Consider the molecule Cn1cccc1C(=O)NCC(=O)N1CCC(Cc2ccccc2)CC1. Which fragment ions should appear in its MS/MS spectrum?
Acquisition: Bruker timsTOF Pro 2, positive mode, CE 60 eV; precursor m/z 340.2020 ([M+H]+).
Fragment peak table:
strong (>30%): 108.0449 [C6H6NO+]
medium (5-30%): 80.0501 [C5H6N+] 91.0547 [C7H7+] 117.0704 [C9H9+] 176.1436 [C12H18N+]
weak (<5%): 82.0657 [C5H8N+] 131.0855 [C10H11+]
Collision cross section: 191.4
